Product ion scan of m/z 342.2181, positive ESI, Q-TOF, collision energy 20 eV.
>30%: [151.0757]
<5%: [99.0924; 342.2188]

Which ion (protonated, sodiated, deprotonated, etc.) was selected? [M+H]+
Provide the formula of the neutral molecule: C20H27N3O2
What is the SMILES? COc1ccc(CN2CCN(CCc3ccncc3)CC2)cc1OC
